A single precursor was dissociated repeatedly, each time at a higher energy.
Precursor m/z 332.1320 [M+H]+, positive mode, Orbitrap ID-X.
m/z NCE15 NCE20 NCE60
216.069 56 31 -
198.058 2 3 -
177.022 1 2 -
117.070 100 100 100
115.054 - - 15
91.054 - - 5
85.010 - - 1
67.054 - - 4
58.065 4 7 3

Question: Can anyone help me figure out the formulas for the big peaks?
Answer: 216.069 C9H14NO3S+, 117.070 C9H9+, 115.054 C9H7+
Question: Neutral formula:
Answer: C18H21NO3S
Question: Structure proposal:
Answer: C=CCN(C(=O)CC1C=CS(=O)(=O)C1)C1CCc2ccccc21
